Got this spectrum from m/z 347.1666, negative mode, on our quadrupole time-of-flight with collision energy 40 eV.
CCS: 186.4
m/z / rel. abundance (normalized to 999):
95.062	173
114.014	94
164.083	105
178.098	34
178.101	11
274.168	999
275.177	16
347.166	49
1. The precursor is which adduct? [M-H]-
2. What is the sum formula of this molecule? C16H24N6OS
3. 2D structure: Cc1cc(C)n(CC2CCCCN2CC(=O)Nc2nnc(C)s2)n1
